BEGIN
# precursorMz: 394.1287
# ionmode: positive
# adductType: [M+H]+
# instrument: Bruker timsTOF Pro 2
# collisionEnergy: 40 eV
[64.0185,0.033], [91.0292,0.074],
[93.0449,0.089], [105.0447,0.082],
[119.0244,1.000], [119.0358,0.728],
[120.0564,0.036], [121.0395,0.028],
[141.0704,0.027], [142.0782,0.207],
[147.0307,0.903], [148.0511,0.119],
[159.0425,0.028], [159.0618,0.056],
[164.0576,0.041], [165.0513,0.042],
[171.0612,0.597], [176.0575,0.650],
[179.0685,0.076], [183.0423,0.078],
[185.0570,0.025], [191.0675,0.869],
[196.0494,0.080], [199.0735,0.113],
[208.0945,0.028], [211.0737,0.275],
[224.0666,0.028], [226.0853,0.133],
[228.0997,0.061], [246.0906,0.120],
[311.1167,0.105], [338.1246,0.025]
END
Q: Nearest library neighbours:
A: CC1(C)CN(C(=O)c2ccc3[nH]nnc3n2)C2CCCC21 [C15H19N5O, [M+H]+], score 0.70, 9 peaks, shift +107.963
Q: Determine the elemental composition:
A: C18H15F4N5O
Q: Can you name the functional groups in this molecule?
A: amide; benzene ring; pyridine; piperidine; trifluoromethyl
Q: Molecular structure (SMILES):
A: O=C(c1ccc2[nH]nnc2n1)N1CCC(F)(c2ccccc2C(F)(F)F)CC1
